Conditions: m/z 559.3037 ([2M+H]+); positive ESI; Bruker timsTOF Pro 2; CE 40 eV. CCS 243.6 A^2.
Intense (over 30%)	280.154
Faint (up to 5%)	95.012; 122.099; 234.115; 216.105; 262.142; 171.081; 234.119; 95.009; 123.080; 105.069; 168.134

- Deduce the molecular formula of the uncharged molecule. C15H21NO4
- Assign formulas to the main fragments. 280.154 C15H22NO4+, 234.115 C13H16NO3+, 95.012 C5H3O2+
- Give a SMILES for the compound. CCOC1CC(O)C12CCN(C(=O)c1ccoc1)CC2
- What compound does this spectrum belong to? 3-ethoxy-7-(furan-3-carbonyl)-7-azaspiro[3.5]nonan-1-ol
